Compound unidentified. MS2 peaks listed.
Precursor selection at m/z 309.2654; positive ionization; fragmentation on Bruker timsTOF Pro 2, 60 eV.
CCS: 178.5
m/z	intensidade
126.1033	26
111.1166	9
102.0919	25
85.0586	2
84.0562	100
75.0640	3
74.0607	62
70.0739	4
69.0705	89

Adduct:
[M+H]+
Candidate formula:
C17H32N4O
SMILES:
CCCn1c(C)nnc1CN(CCO)C(C)C1CCCCC1
